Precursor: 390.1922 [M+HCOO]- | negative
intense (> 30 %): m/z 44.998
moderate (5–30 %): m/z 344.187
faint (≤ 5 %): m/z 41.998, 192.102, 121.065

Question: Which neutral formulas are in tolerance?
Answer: C20H27NO4 (0.0 ppm), C11H29FN5O4P (-0.4 ppm), C12H29ClFN5O3 (-0.9 ppm), C15H28ClN5O2 (+2.4 ppm), C15H27F4NO3 (+3.7 ppm); 16 CHNOPSFCl formulas within 5 ppm
Question: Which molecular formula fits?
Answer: C20H27NO4
Question: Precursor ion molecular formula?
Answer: C21H28NO6-
Question: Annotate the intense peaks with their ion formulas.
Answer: 344.187 C20H26NO4-
Question: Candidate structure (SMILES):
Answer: CCCCOc1ccc(C(=O)NCCC(O)c2cc(C)oc2C)cc1
Question: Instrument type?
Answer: Orbitrap ID-X
Question: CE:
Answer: stepped or merged NCE 15/20/60
